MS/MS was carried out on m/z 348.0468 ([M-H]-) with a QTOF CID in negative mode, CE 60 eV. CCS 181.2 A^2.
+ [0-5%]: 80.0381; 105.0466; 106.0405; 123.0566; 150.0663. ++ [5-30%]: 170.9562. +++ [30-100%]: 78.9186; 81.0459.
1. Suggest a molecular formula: C14H16BrN5O
2. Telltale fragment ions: 78.9186 = bromide
3. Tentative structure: Cc1nc(C(=O)N2CCN(c3ccc(Br)cn3)CC2)c[nH]1
